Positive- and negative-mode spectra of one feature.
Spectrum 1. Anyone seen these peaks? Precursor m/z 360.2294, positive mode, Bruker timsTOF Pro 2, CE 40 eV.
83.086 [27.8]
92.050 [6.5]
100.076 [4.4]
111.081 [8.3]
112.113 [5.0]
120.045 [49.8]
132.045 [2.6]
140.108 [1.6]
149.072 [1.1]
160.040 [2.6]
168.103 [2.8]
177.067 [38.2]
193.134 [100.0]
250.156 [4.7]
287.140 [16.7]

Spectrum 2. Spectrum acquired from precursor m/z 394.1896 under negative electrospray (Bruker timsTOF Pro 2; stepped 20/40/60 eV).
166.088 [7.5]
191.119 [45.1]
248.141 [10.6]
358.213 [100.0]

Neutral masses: 359.2221 from 360.2294 as [M+H]+, 359.2202 from 394.1896 as [M+Cl]-.
1. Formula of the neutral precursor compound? C20H29N3O3
2. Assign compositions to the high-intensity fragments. from the [M+H]+ precursor, 287.140 C16H19N2O3+, 193.134 C11H17N2O+, 177.067 C9H9N2O2+, 120.045 C7H6NO+, 83.086 C6H11+
3. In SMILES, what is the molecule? c1(NC(=O)CNC(=O)C2CCCCC2)cccc(C(=O)N(CC)CC)c1
4. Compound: 3-[2-(cyclohexylformamido)acetamido]-N,N-diethylbenzamide
